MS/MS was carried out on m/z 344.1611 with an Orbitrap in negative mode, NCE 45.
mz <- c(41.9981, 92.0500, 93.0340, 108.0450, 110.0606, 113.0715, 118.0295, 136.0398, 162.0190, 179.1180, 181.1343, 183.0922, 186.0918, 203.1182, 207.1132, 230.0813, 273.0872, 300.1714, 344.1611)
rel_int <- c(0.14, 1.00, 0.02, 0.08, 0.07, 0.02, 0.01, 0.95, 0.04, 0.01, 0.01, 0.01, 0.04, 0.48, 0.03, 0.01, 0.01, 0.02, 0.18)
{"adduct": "[M-H]-", "neutral_mass": "345.1689", "candidate_formulas": "C15H27ClF3NO2 (+0.4 ppm), C16H25F2N3OS (-0.8 ppm), C18H23N3O4 (-1.4 ppm), C18H29ClFNS (-2.8 ppm); 24 CHNOPSFCl formulas within 5 ppm", "formula": "C18H23N3O4", "fragments": "203.1182 C12H15N2O-; 136.0398 C7H6NO2-; 108.0450 C6H6NO-; 92.0500 C6H6N-; 41.9981 CNO-", "smiles": "O=C(O)c1ccc(NC(=O)C2CCN(C(=O)N3CCCC3)CC2)cc1"}
